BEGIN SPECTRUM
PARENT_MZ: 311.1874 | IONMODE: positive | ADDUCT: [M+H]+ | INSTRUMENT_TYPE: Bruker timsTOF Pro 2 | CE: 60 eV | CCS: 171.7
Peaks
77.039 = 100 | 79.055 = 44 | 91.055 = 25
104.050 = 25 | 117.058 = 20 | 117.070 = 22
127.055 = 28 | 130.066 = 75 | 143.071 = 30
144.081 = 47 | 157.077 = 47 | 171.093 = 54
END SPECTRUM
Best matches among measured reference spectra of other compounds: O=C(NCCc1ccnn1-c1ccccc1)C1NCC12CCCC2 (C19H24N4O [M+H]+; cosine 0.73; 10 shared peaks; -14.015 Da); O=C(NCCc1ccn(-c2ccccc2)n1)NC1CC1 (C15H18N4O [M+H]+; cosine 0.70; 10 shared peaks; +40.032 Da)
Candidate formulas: C18H22N4O (+2.5 ppm), C16H27N2O2P (-2.9 ppm), C14H28ClFN2O2 (-7.1 ppm), C15H28F2O2S (+7.5 ppm), C15H26N4OS (-8.4 ppm); 23 CHNOPSFCl formulas within 10 ppm
What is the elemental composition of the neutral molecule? C18H22N4O
Loss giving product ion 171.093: C7H12N2O
Report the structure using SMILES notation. NC1CC(C(=O)NCCc2ccnn2-c2ccccc2)C2CC12
